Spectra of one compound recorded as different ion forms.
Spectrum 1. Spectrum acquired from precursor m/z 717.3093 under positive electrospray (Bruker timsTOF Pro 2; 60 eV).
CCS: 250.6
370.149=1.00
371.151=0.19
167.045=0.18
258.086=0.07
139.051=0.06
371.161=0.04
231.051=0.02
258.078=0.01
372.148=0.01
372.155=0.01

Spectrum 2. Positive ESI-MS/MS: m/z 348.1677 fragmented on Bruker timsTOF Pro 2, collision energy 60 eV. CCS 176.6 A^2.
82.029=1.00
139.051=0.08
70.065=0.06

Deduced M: 347.1600 from 717.3093 as [2M+Na]+; 347.1604 from 348.1677 as [M+H]+.
formula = C16H21N5O4
fragments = from the [M+H]+ precursor, 139.051 C6H7N2O2+, 82.029 C4H4NO+, 70.065 C4H8N+
smiles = CC(C)c1nc(C2CCCN2C(=O)Cn2ccc(=O)n(C)c2=O)no1
